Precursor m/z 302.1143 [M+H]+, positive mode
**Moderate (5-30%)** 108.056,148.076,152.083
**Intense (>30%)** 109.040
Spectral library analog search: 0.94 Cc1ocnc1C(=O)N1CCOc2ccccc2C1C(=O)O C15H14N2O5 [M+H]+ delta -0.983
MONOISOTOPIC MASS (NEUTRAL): 301.1063
Which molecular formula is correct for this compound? C15H15N3O4
Substructure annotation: carboxylic acid; amide; benzene ring; pyrazole
Annotation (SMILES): Cn1ccc(C(=O)N2CCOc3ccccc3C2C(=O)O)n1
MS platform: Bruker timsTOF Pro 2
Collision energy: 40 eV
CCS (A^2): 164.3
